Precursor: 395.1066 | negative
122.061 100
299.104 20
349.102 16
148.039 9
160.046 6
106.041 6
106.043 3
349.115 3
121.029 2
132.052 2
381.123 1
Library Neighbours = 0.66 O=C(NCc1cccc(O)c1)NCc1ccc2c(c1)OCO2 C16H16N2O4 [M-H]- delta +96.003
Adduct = [M+HCOO]-
Candidate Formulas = C17H16F2N2O4 (+1.7 ppm), C12H17ClF2N6O2 (+4.1 ppm), C7H18Cl2F2N10 (+6.6 ppm), C17H19ClF4O (+6.7 ppm), C15H24FO4PS (-9.4 ppm); 107 CHNOPSFCl formulas within 10 ppm
Formula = C17H16F2N2O4
Fragments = 349.102 C17H15F2N2O4-, 299.104 C16H15N2O4-, 122.061 C7H8NO-
Neutral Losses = CH2O2 (formic acid from the adduct) to 349.102
Groups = urea; benzene ring
Smiles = O=C(NCc1ccc2c(c1)OCO2)NCc1ccccc1OC(F)F
Instrument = Bruker timsTOF Pro 2
Collision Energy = stepped 20/40/60 eV
Ccs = 187.1
